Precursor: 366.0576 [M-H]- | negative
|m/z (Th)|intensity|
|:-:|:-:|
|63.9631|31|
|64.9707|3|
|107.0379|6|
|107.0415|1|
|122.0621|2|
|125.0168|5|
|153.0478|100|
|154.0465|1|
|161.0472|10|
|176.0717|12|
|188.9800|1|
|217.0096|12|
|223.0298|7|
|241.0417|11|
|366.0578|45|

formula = C17H18ClNO4S
precursor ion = C17H17ClNO4S-
fragments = 217.0096 C9H10ClO2S-; 176.0717 C10H10NO2-; 63.9631 O2S-
smiles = COc1ccccc1NC(=O)C(C)S(=O)(=O)Cc1cccc(Cl)c1
instrument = Bruker timsTOF Pro 2
collision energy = stepped 20/40/60 eV
ccs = 182.1
